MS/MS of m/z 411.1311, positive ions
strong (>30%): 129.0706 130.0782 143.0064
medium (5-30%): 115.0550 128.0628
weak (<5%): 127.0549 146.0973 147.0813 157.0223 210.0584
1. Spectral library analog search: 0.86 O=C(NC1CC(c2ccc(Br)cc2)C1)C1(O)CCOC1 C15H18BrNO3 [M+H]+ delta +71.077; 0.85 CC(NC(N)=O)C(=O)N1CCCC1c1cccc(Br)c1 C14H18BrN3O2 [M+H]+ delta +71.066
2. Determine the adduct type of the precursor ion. [M+H]+
3. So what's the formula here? C20H24ClFN2O2S
4. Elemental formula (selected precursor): C20H25ClFN2O2S+
5. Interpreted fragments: 130.0782 C10H10+
6. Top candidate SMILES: CC(C)(CNC1CCCc2ccc(S(N)(=O)=O)cc21)c1cccc(Cl)c1F
7. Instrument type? Bruker timsTOF Pro 2
8. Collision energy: 60 eV
9. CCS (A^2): 191.5
